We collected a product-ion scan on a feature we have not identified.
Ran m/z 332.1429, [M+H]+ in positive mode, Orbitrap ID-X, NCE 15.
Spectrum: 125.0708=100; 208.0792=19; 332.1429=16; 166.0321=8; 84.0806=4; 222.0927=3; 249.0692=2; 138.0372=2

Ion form [M+H]+; neutral M computed as 332.1429 - 1.0073 = 331.1356.
Filtering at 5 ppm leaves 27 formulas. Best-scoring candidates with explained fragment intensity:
C8H23FN7O2PS +0.2 ppm, 93%
C17H21N3O2S +0.5 ppm, 98%
C14H22FN3O3S -2.9 ppm, 98%
C12H16F3N7O -3.7 ppm, 76%
C14H19F2N3O4 +3.8 ppm, 78%
Fragment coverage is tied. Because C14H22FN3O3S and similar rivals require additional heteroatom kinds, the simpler C17H21N3O2S is chosen (+0.5 ppm; RDBE 9).
Breaking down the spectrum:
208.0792 C11H14NOS+, loss of C6H8N2O
166.0321 C8H8NOS+, loss of C9H14N2O
125.0708 C6H9N2O+, loss of C11H13NOS
84.0806 C5H10N+, loss of C12H12N2O2S; tetrahydropyridinium (piperidine type)
Which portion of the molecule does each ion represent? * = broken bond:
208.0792 *C1CCN(C(=O)Cc2ccsc2)CC1
125.0708 *Oc1cc(C)nc(C)n1
84.0806 *C1CCN(*)CC1
This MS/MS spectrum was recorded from c1c(C)nc(C)nc1OC1CCN(C(=O)Cc2ccsc2)CC1, which has the formula C17H21N3O2S.
